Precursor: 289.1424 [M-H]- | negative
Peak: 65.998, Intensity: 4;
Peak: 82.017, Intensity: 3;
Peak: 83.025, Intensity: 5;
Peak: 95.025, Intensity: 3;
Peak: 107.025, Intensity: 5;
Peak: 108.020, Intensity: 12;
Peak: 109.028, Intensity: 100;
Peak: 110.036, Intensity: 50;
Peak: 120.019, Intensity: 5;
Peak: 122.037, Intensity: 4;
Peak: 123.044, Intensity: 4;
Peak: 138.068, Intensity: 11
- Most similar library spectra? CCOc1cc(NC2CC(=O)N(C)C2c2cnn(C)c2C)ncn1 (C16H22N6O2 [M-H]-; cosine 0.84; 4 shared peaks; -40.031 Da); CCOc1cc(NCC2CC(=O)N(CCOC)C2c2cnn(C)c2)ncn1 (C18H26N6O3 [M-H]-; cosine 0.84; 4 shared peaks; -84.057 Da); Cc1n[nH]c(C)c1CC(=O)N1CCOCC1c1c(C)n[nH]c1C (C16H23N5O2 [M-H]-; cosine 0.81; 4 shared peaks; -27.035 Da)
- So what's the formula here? C13H18N6O2
- Compute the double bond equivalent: 8
- Structure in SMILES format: CCOc1cc(N2CCC(c3nc(=O)[nH][nH]3)CC2)ncn1
- Instrument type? Bruker timsTOF Pro 2
- Collision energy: 60 eV
